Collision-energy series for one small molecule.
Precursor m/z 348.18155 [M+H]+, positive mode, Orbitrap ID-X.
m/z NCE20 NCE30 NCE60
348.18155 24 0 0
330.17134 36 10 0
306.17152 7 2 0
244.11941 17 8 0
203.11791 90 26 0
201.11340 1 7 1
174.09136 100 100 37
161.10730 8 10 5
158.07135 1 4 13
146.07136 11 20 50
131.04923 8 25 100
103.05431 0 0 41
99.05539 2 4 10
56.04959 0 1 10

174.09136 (C11H12NO+) rules the low-energy spectrum, and 131.04923 (C9H7O+) rules the high-energy one.
- Annotate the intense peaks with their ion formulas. 330.17134 C20H20N5+; 244.11941 C12H14N5O+; 203.11791 C12H15N2O+; 174.09136 C11H12NO+; 161.10730 C10H13N2+; 158.07135 C9H8N3+; 146.07136 C8H8N3+; 131.04923 C9H7O+
- what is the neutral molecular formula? C20H21N5O
- Give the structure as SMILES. O=C1CC(c2ccccc2)N(Cc2ncnn2-c2ccccc2)CCN1
